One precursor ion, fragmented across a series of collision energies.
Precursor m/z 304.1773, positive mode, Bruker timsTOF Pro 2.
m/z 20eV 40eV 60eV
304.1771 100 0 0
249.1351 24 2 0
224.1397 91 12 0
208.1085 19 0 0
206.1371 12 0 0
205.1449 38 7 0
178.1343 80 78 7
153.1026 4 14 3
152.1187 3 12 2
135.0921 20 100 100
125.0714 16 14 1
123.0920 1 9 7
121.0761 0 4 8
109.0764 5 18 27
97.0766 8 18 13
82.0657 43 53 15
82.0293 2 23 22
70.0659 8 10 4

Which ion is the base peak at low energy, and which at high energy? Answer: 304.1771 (C15H22N5O2+) and 135.0921 (C8H11N2+), respectively.
- Give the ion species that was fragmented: [M+H]+
- Annotated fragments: 208.1085 C10H14N3O2+, 205.1449 C11H17N4+, 178.1343 C10H16N3+, 152.1187 C8H14N3+, 135.0921 C8H11N2+, 125.0714 C6H9N2O+, 109.0764 C6H9N2+, 97.0766 C5H9N2+
- Identify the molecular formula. C15H21N5O2
- Structure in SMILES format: n1oc(NC(=O)C(C)N2CC(n3nc(C)cc3C)C2)cc1C
